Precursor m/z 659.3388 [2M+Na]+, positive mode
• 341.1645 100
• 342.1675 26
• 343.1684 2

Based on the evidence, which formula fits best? C18H23FN2O2
Can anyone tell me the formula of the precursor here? C36H46F2N4NaO4+
double_bond_equivalents: 8
Instrument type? Bruker timsTOF Pro 2
Energy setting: 20/40/60 eV combined
Collision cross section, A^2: 256.9
